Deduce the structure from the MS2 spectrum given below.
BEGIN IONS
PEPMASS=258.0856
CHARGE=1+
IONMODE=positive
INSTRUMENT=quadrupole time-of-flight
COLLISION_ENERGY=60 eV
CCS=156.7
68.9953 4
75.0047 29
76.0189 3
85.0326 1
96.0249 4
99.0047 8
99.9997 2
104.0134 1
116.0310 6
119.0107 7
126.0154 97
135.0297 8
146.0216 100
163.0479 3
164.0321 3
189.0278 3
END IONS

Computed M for [M+H]+: 258.0856 - 1.0073 = 257.0783
Neutral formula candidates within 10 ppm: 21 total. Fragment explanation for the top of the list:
C11H10F3N3O +2.8 ppm, 100%
C7H17FN3O2PS +7.8 ppm, 93%
C8H11N5O5 +9.0 ppm, 94%
Given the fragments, C11H10F3N3O is the most plausible formula (+2.8 ppm; RDBE 7).
Explained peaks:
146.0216 C6H3F3N+, loss of C5H8N2O
126.0154 C6H2F2N+, loss of C5H9FN2O
68.9953 CF3+, loss of C10H11N3O
The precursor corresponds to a C11H10F3N3O species with structure CC(C)(C#N)C(=O)Nc1cc(C(F)(F)F)ccn1.
